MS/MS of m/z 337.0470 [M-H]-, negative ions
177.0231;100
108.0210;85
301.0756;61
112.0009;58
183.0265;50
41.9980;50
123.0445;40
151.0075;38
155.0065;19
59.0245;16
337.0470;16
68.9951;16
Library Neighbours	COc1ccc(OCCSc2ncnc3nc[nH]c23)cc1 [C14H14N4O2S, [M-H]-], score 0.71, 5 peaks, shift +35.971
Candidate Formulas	C12H13F3N2O4S (-1.6 ppm), C13H14F4N2S2 (+2.4 ppm), C13H14F3O5P (+3.5 ppm), C19H15O2PS (+3.7 ppm); 60 CHNOPSFCl formulas within 5 ppm
Formula	C12H13F3N2O4S
Rdbe	6
Groups	ester, alcohol, urea, thiophene, trifluoromethyl
Smiles	CCOC(=O)C1C(c2cccs2)NC(=O)NC1(O)C(F)(F)F
Name	ethyl 4-hydroxy-2-oxo-6-(thiophen-2-yl)-4-(trifluoromethyl)hexahydropyrimidine-5-carboxylate
Instrument	Orbitrap ID-X
Collision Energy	merged NCE 20/30/60
